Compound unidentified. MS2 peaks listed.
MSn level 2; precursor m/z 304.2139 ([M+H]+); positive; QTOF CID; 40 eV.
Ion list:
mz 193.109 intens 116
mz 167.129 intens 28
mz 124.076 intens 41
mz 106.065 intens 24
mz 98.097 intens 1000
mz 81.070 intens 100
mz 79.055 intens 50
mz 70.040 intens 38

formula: C16H25N5O
smiles: C1(Cn2cncn2)CCN(C(=O)NCC2CC=CCC2)CC1
name: N-[(cyclohex-3-en-1-yl)methyl]-4-[(1H-1,2,4-triazol-1-yl)methyl]piperidine-1-carboxamide
